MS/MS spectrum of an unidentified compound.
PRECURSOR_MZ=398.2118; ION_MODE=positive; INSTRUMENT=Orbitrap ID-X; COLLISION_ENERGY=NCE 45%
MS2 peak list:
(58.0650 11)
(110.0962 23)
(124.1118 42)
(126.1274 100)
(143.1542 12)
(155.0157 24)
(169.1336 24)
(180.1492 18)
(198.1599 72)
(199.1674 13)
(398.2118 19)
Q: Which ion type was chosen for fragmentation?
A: [M+H]+
Q: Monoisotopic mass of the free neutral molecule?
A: 397.2035
Q: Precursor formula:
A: C19H32N3O4S+
Q: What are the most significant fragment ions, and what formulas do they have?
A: 199.1674 C10H21N3O+, 198.1599 C10H20N3O+, 180.1492 C10H18N3+, 169.1336 C9H17N2O+, 155.0157 C7H7O2S+, 126.1274 C8H16N+, 124.1118 C8H14N+, 110.0962 C7H12N+
Q: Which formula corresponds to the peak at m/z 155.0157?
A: C7H7O2S+
Q: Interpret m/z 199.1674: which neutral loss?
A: C9H11O3S
Q: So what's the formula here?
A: C19H31N3O4S
Q: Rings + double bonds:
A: 6
Q: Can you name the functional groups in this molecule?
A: amide, alcohol, tertiary amine, sulfonamide, benzene ring, piperidine
Q: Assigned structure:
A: Cc1ccc(S(=O)(=O)NC(C(=O)NCC2(C)CCN(C)CC2)C(C)O)cc1
